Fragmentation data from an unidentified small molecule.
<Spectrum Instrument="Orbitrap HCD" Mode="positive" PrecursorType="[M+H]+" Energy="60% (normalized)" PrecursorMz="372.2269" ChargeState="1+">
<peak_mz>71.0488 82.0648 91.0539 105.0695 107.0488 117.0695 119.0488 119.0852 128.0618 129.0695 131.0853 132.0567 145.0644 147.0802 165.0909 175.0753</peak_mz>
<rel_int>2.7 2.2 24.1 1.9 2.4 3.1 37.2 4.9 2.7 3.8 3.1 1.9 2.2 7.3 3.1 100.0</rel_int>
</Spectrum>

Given [M+H]+, one obtains M = 372.2269 - 1.0073 = 371.2196 Da.
5 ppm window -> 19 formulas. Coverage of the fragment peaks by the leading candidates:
C15H30N7O2P -0.6 ppm, 100%
C14H26FN9O2 +0.7 ppm, 100%
C21H29N3O3 -3.4 ppm, 100%
Equal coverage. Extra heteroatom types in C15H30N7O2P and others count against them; C21H29N3O3 stands (-3.4 ppm, RDBE 9).
Assigned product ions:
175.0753 C11H11O2+, loss of C10H19N3O
147.0802 C10H11O+, loss of C11H19N3O2
119.0852 C9H11+, loss of C12H19N3O3
119.0488 C8H7O+, loss of C13H23N3O2
91.0539 C7H7+, loss of C14H23N3O3; benzyl/tropylium
Substructures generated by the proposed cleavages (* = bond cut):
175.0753 *C(=O)c1cccc(C2CCOC2)c1
147.0802 *c1cccc(C2CCOC2)c1
Candidate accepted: CCN1CCN(C2CCN(C(=O)c3cccc(C4CCOC4)c3)CC2)C1=O, C21H29N3O3.
